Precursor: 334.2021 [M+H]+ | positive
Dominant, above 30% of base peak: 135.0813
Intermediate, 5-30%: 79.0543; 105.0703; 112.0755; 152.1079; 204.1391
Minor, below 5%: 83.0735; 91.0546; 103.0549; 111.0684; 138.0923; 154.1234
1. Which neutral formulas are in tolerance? C20H23N5 (-1.6 ppm), C19H27NO4 (+2.4 ppm), C12H24FN7O3 (+7.1 ppm); 21 CHNOPSFCl formulas within 10 ppm
2. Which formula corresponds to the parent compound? C19H27NO4
3. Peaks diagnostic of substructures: 91.0546 = benzyl/tropylium
4. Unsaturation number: 7
5. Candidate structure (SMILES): CCc1ccccc1OCC(=O)N1CCCC1C1COCCC1O
6. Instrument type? Bruker timsTOF Pro 2
7. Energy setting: 40 eV
8. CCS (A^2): 179.5
